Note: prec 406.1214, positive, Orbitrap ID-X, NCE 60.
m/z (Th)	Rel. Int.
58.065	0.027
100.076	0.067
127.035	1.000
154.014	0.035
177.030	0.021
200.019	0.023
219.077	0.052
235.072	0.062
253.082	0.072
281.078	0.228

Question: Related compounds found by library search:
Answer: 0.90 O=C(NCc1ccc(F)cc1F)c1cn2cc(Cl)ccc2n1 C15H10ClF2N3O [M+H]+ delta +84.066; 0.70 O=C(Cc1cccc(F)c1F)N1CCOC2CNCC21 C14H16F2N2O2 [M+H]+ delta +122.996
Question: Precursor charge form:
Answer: [M+H]+
Question: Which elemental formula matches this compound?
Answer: C19H17F2N3O5
Question: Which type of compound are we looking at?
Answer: Organoheterocyclic compounds > Pyridines and derivatives > Pyridinecarboxylic acids and derivatives
Question: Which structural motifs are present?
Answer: amide, lactam, benzene ring, pyridine, aryl fluoride
Question: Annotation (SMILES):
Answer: Fc1cc(F)ccc1CNC(=O)c1cn2c(c(O)c1=O)C(=O)N1C(C)COC1C2
Question: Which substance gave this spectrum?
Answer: Cabotegravir
